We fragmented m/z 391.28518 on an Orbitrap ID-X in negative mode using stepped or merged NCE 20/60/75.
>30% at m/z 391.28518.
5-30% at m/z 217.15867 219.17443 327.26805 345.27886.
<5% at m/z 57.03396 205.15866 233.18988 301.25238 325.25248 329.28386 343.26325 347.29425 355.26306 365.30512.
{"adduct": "[M-H]-", "candidate_formulas": "C24H40O4 (-0.5 ppm), C17H40N6O2S (-2.3 ppm), C25H41FS (+2.9 ppm), C25H36N4 (-3.9 ppm); 10 CHNOPSFCl formulas within 5 ppm", "formula": "C24H40O4", "groups": "carboxylic acid; alcohol; steroid-type tetracycle", "smiles": "CC(CCC(=O)O)C1CCC2C3C(O)CC4CCCCC4(C)C3CC(O)C12C", "name": "Isodeoxycholic acid"}
